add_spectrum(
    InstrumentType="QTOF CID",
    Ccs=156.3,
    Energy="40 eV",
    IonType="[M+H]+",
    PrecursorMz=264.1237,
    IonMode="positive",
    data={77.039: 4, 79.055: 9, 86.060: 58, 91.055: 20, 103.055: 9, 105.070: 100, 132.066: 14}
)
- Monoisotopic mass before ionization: 263.1158
- Elemental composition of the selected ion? C14H18NO4+
- Annotate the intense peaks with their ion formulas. 132.066 C5H10NO3+, 105.070 C8H9+, 103.055 C8H7+, 91.055 C7H7+, 86.060 C4H8NO+
- Peak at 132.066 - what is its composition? C5H10NO3+
- The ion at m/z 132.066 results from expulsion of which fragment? C9H8O
- Substructure-indicative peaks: 91.055 = benzyl/tropylium, 77.039 = phenyl
- Molecular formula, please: C14H17NO4
- Degrees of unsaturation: 7
- Which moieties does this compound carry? carboxylic acid; amide; benzene ring; morpholine
- Translate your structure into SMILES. O=C(O)C1COCCN1C(=O)CCc1ccccc1
- Identify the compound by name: 4-(3-phenylpropanoyl)morpholine-3-carboxylic acid
